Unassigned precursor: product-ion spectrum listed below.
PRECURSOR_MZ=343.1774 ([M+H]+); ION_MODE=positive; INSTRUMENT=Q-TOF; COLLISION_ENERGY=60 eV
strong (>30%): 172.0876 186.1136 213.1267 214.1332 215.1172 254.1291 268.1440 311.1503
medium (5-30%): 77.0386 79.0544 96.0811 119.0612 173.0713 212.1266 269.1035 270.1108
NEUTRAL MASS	342.1692
PRECURSOR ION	C18H23N4O3+
DIAGNOSTIC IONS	77.0386 = phenyl
FORMULA	C18H22N4O3
GROUPS	amide; methoxy; carbamate; benzene ring; imidazole
SMILES	c1(-c2ccc(NC(=O)CCNC(=O)OC)cc2)ncc2n1CCCC2
